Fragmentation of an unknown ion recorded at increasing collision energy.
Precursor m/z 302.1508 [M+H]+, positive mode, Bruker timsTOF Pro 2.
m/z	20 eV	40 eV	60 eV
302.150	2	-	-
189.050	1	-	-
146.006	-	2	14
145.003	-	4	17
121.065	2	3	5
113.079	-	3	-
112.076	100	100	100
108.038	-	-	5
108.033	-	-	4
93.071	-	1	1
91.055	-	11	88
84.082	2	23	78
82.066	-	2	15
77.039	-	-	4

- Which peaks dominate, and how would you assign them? 145.003 C7HN2O2+, 112.076 C6H10NO+, 91.055 C7H7+, 84.082 C5H10N+, 82.066 C5H8N+
- Best-fit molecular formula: C16H19N3O3
- Annotated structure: COc1ccccc1Cc1noc(C2CCCC(=O)N2C)n1
